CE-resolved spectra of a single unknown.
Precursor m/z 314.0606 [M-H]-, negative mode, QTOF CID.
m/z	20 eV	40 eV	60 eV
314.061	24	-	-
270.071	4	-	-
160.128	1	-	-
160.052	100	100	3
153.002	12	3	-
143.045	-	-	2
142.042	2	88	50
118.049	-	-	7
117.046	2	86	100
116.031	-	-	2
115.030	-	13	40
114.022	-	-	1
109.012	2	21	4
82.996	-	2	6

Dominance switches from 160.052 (C8H6N3O-) to 117.046 (C7H5N2-) across the collision energy range.
1. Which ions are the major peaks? 160.052 C8H6N3O-, 153.002 C7H5O2S-, 142.042 C8H4N3-, 117.046 C7H5N2-, 115.030 C7H3N2-, 109.012 C6H5S-
2. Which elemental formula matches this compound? C15H13N3O3S
3. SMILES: O=C(O)CC(NC(=O)c1cccc2cn[nH]c12)c1cccs1
